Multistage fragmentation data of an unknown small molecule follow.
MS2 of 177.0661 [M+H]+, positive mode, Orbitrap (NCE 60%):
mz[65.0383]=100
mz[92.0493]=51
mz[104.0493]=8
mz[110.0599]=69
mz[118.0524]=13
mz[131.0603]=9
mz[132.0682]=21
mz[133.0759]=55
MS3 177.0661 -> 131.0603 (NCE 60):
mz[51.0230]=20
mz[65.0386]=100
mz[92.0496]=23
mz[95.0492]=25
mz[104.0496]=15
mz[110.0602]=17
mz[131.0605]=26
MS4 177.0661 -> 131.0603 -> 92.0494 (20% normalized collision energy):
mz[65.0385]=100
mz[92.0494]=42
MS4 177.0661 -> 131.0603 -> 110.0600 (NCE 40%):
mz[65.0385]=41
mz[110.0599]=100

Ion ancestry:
C9H9N2O2+ -(CH2O2)-> C8H7N2+ -(C2HN)-> C6H6N+
Q: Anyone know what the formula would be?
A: C9H8N2O2
Q: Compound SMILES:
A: Cc1ccc2ncc(C(=O)O)n2c1
